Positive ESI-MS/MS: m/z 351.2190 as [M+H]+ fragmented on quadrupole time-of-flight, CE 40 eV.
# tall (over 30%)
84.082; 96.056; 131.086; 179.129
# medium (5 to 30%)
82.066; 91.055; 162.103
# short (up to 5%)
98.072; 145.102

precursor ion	C21H27N4O+
diagnostic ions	91.055 = benzyl/tropylium; 84.082 = tetrahydropyridinium (piperidine type)
formula	C21H26N4O
smiles	c1(NC2CCN(C(=O)CC3CCCc4ccccc43)CC2)cccnn1
